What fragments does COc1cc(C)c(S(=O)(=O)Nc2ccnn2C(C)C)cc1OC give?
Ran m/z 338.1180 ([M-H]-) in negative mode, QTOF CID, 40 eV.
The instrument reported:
109.030  0.116; 120.021  0.085; 135.045  0.345 <C8H7O2->; 136.017  0.111; 136.052  0.138; 151.040  1.000; 160.041  0.209; 173.049  0.080; 175.065  0.111; 199.007  0.241 <C8H7O4S->; 202.062  0.111; 216.115  0.153; 244.109  0.981; 294.091  0.119 <C13H16N3O3S->; 308.072  0.402 <C13H14N3O4S->; 322.087  0.231 <C14H16N3O4S->
CCS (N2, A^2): 178.8
